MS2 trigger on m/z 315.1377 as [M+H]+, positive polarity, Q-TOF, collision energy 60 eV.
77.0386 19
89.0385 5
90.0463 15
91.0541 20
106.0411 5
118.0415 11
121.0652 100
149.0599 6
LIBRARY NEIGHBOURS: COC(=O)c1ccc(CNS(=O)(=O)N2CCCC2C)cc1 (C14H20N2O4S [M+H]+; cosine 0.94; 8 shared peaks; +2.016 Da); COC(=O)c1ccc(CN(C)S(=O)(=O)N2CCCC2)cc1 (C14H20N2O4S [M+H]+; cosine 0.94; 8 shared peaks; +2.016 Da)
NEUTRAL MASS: 314.1300
FORMULA: C14H22N2O4S
SMILES: N(C)(Cc1ccc(C(=O)OC)cc1)S(=O)(=O)N(CC)CC
